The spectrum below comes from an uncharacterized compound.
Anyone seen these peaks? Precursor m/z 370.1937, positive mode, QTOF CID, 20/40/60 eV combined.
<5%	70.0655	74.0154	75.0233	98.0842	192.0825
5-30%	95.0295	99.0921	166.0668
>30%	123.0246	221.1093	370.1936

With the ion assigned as [M+H]+, the free molecule has mass 370.1937 - 1.0073 = 369.1864.
Filtering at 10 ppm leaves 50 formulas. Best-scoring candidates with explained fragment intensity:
C18H25F2N3O3 +0.1 ppm, 100%
C21H24FN3O2 +3.2 ppm, 100%
C16H25ClFN7 +5.5 ppm, 100%
C14H21F2N9O +7.3 ppm, 100%
Peak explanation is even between C21H24FN3O2 and C18H25F2N3O3. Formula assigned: C21H24FN3O2 (+3.2 ppm, RDBE 11).
Identify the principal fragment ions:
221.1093 C12H14FN2O+, loss of C9H11NO
192.0825 C11H11FNO+, loss of C10H14N2O
166.0668 C9H9FNO+, loss of C12H16N2O
123.0246 C7H4FO+, loss of C14H21N3O
99.0921 C5H11N2+, loss of C16H14FNO2
95.0295 C6H4F+, loss of C15H21N3O2
The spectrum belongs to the C21H24FN3O2 compound Cc1ccc(NC(=O)CN2CCN(C(=O)c3ccc(F)cc3)CC2)cc1C.
